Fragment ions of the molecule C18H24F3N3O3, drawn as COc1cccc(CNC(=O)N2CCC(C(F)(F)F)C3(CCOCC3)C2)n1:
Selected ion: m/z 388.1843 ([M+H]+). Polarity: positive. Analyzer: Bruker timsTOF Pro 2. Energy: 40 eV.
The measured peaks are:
dominant:
122.060	165.066
intermediate:
178.084	224.126
minor:
77.039	79.054	164.069	250.106
